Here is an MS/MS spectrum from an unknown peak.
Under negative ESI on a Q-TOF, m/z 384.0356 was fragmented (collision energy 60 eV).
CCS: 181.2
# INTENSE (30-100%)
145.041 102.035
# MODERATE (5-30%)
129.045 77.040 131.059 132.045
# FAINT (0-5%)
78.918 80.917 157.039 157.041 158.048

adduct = [M-H]-
formula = C18H16BrN3O2
smiles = CC(NC(=O)Cn1ncc(=O)c2ccccc21)c1ccc(Br)cc1
